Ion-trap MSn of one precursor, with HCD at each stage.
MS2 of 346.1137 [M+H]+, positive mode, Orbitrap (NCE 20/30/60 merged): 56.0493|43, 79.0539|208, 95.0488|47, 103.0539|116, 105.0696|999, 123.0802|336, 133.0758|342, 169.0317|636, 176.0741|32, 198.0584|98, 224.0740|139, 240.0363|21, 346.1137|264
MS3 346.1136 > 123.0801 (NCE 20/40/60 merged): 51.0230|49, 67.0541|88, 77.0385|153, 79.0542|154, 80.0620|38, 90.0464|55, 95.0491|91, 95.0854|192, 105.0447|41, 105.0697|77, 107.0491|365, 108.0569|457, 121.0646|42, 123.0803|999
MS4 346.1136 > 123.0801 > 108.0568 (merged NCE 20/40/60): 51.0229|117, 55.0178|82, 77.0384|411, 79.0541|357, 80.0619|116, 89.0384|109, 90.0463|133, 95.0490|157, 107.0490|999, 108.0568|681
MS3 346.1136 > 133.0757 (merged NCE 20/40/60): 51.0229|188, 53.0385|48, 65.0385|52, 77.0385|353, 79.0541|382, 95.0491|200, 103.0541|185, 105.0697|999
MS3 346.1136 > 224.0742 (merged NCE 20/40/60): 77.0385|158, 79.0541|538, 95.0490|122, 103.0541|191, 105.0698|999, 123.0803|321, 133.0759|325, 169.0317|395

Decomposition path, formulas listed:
C15H24NO4S2+ -(C4H10O2S)-> C11H14NO2S+
Formula	C15H23NO4S2
Smiles	Cc1ccc(C)c(S(=O)(=O)N2CC(S(=O)(=O)CC(C)C)C2)c1
